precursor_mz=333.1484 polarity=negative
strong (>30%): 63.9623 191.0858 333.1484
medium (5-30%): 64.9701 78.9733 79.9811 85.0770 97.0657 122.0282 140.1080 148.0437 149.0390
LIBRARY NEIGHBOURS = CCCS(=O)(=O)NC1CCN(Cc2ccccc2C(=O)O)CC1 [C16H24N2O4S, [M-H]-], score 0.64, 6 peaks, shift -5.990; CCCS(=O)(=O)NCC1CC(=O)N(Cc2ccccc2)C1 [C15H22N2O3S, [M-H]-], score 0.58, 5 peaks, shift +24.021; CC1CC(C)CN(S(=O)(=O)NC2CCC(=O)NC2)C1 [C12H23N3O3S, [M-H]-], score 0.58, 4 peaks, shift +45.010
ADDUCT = [M-H]-
NEUTRAL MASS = 334.1562
FORMULA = C14H26N2O5S
PRECURSOR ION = C14H25N2O5S-
SMILES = CC(C)(CC(=O)O)CC(=O)N1CCN(S(=O)(=O)CCC)CC1
INSTRUMENT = Orbitrap ID-X, MSn scans merged into one pseudo-MS2
COLLISION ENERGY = stepped or merged NCE 20/40/45/60
